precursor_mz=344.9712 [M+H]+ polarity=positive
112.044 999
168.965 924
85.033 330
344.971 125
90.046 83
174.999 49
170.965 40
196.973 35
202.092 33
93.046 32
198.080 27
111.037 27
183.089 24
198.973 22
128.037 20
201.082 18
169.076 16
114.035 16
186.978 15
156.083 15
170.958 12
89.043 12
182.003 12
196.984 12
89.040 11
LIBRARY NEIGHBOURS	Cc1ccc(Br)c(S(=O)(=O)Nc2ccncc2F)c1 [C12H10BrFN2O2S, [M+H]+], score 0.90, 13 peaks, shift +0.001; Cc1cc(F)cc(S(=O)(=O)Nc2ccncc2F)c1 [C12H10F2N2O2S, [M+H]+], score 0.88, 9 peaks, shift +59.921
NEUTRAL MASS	343.9630
FORMULA	C12H10BrFN2O2S
FRAGMENTS	174.999 C5H4FN2O2S+; 168.965 C7H6Br+; 90.046 C7H6+
SMILES	Cc1cc(Br)cc(S(=O)(=O)Nc2ccncc2F)c1
INSTRUMENT	Bruker timsTOF Pro 2
COLLISION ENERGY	40 eV
CCS	171.2
